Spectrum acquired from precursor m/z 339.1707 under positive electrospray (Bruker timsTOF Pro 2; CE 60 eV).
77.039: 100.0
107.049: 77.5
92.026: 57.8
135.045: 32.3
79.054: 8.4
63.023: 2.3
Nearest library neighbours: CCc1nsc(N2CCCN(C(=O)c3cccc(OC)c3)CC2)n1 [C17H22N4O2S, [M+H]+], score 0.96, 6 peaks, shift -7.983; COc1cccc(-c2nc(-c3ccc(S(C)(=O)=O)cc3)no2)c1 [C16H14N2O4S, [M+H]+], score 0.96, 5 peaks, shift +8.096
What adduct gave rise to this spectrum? [M+H]+
Provide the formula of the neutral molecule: C20H22N2O3
Which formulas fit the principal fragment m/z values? 107.049 C7H7O+, 92.026 C6H4O+, 77.039 C6H5+
Structure, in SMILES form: c1ccc(NC(=O)C2CCN(C(=O)c3cccc(OC)c3)CC2)cc1
